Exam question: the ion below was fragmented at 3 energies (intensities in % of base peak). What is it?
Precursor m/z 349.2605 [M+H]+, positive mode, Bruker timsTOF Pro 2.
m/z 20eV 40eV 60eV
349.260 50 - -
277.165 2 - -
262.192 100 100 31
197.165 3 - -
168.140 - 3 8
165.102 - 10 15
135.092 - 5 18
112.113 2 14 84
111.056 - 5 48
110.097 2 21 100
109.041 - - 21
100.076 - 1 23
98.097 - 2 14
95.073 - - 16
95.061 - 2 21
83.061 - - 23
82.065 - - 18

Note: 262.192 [C15H24N3O+] is the top peak at low CE, replaced by 110.097 [C7H12N+] once the energy is high.
{"fragments": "262.192 C15H24N3O+, 165.102 C9H13N2O+, 135.092 C8H11N2+, 112.113 C7H14N+, 111.056 C5H7N2O+, 110.097 C7H12N+, 109.041 C5H5N2O+, 100.076 C5H10NO+", "formula": "C19H32N4O2", "smiles": "Cn1nccc1C1OCCC1CN1CCC(CN2CCOCC2)CC1", "name": "4-[(1-{[(2R,3S)-2-(1-methyl-1H-pyrazol-5-yl)oxolan-3-yl]methyl}piperidin-4-yl)methyl]morpholine"}
